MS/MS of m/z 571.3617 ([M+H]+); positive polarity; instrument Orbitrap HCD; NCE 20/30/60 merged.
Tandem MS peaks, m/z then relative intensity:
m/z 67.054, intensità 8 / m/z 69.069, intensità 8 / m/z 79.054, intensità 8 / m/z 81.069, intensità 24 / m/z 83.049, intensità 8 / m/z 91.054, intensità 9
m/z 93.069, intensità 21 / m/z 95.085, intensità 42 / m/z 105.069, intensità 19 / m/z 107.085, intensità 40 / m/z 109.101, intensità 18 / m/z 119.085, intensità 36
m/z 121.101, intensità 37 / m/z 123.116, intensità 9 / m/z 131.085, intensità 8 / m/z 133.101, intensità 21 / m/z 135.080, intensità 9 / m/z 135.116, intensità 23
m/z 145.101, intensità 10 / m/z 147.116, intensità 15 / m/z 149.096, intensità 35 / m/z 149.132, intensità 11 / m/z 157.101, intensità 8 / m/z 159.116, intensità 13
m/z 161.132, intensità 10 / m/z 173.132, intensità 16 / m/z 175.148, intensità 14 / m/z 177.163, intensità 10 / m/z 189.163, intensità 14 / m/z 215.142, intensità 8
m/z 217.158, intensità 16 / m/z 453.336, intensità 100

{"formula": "C34H50O7", "fragments": "453.336 C30H45O3+, 107.085 C8H11+, 95.085 C7H11+", "name": "carbenoxolone", "smiles": "CC1(C(=O)O)CCC2(C)CCC3(C)C(=CC(=O)C4C5(C)CCC(OC(=O)CCC(=O)O)C(C)(C)C5CCC43C)C2C1"}
